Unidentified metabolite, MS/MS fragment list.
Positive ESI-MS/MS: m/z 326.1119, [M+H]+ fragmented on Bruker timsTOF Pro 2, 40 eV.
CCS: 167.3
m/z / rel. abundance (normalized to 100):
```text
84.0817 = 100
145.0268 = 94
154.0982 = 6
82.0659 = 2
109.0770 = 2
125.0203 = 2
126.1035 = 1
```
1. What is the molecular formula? C15H14F3N3O2
2. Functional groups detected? amide; benzene ring; piperidine; aryl fluoride
3. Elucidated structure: O=C(Cc1cc(F)c(F)cc1F)N1CCCCC1c1ncon1
4. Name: 1-[2-(1,2,4-oxadiazol-3-yl)piperidin-1-yl]-2-(2,4,5-trifluorophenyl)ethan-1-one
